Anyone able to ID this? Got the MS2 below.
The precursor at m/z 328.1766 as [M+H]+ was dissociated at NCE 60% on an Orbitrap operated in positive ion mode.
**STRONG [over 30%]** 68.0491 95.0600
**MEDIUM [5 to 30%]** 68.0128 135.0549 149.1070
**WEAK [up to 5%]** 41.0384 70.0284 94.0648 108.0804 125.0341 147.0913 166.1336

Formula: C17H21N5O2
Groups: amide, pyrrolidine, pyrazole, pyrimidine
Smiles: Cn1cc(CC2CCN(C(=O)c3cc(=O)[nH]c(C4CC4)n3)C2)cn1
Name: 2-cyclopropyl-6-{3-[(1-methyl-1H-pyrazol-4-yl)methyl]pyrrolidine-1-carbonyl}-3,4-dihydropyrimidin-4-one
